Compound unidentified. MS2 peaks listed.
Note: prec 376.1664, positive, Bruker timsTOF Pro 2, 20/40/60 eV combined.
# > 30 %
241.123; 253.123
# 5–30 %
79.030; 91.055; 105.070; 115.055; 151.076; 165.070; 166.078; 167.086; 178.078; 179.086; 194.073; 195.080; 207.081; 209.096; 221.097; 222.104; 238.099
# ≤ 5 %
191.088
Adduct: [M+H]+
Formula: C22H21N3O3
Smiles: COc1cc2c(cc1OC)C(c1ccccc1)N(C(=O)c1cnccn1)CC2
